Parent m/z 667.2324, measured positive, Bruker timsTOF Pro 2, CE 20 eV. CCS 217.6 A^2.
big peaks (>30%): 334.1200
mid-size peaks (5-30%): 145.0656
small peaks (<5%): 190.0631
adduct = [2M+H]+
formula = C19H15N3O3
precursor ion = C38H31N6O6+
rdbe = 14
smiles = Cc1c(CNC(=O)c2nc3ccccc3c(=O)[nH]2)oc2ccccc12
